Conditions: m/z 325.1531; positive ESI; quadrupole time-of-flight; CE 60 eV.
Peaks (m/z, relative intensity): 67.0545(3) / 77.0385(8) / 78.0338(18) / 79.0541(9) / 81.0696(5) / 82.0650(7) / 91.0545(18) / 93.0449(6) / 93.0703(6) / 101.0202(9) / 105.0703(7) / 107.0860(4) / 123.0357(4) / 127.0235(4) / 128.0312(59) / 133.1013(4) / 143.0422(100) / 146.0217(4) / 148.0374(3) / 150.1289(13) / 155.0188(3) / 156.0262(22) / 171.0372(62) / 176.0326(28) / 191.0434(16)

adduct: [M+H]+
neutral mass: 324.1449
formula: C17H19F3N2O
precursor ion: C17H20F3N2O+
fragments: 191.0434 C7H6F3N2O+; 176.0326 C7H5F3NO+; 171.0372 C7H5F2N2O+; 156.0262 C7H4F2NO+; 128.0312 C6H4F2N+; 91.0545 C7H7+; 79.0541 C6H7+; 78.0338 C5H4N+
smiles: c1nc(C(F)(F)F)ccc1C(=O)NC1CC2CC1C1CCCC21
name: N-{tricyclo[5.2.1.0,2,6]decan-8-yl}-6-(trifluoromethyl)pyridine-3-carboxamide
